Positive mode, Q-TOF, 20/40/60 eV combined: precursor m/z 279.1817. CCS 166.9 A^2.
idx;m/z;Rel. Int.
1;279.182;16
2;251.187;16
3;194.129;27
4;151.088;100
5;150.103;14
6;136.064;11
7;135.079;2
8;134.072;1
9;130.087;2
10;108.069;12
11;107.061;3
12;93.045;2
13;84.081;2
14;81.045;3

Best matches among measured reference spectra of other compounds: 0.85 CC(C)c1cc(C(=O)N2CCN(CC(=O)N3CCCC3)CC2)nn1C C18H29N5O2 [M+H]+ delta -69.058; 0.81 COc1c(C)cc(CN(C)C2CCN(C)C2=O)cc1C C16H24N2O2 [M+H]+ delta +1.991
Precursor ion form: [M+H]+
Elemental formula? C14H22N4O2
Elemental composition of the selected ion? C14H23N4O2+
Exercise: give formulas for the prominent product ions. 251.187 C13H23N4O+; 194.129 C10H16N3O+; 151.088 C8H11N2O+; 150.103 C8H12N3+; 136.064 C7H8N2O+; 108.069 C6H8N2+
Translate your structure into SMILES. c1(C(C)C)cc(C(=O)N2CCNC(=O)C2CC)nn1C
